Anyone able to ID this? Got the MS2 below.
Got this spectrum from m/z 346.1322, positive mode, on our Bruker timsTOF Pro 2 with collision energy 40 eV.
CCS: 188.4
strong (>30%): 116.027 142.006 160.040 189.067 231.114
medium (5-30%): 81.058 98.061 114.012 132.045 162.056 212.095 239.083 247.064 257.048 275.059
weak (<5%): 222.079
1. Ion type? [M+H]+
2. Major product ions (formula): 160.040 C9H6NO2+, 142.006 C6H5ClNO+, 116.027 C5H7ClN+
3. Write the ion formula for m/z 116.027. C5H7ClN+
4. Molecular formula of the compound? C18H20ClN3O2
5. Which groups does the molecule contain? amide; benzene ring; pyrrolidine; aryl chloride
6. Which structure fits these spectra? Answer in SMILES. Cc1c(NC(=O)c2cc(Cl)cn2C)cccc1C(=O)N1CCCC1
